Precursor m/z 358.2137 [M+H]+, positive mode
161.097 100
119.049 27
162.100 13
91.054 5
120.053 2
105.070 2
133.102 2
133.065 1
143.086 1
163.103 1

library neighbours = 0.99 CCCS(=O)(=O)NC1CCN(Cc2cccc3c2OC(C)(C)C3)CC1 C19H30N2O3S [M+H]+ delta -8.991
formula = C20H27N3O3
smiles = Cc1noc(CC2(O)CCCN(Cc3cccc4c3OC(C)(C)C4)C2)n1
name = 1-[(2,2-dimethyl-2,3-dihydro-1-benzofuran-7-yl)methyl]-3-[(3-methyl-1,2,4-oxadiazol-5-yl)methyl]piperidin-3-ol
instrument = Bruker timsTOF Pro 2
collision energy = 40 eV
ccs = 183.4
